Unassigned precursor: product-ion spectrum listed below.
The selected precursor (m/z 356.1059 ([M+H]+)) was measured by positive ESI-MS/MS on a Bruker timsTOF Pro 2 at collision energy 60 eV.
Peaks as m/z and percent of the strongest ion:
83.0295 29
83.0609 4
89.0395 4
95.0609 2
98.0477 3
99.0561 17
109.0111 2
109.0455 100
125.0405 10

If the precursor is [M+H]+, then M = 356.1059 - 1.0073 = 355.0986 Da.
Accurate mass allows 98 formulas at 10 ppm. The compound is C15H18FN3O4S (-4.5 ppm, 8 rings plus double bonds).
With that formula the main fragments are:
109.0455 C7H6F+, loss of C8H13N3O4S; fluorobenzyl
99.0561 C4H7N2O+, loss of C11H12FNO3S
83.0609 C4H7N2+, loss of C11H12FNO4S
Output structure Cc1cccc(S(=O)(=O)N2CC(O)C(Oc3cnn(C)c3)C2)c1F, formula C15H18FN3O4S.
